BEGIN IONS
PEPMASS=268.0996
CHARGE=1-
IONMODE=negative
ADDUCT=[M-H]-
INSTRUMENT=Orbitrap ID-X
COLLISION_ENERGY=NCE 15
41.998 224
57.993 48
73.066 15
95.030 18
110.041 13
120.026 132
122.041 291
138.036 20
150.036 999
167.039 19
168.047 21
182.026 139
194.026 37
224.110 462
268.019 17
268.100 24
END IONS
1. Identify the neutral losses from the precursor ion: CO2 (carbon dioxide) to 224.110
2. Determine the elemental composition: C13H16FNO4
3. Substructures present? carboxylic acid; carbamate; benzene ring; aryl fluoride
4. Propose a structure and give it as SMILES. CC(C)(C)OC(=O)NC(C(=O)O)c1cccc(F)c1
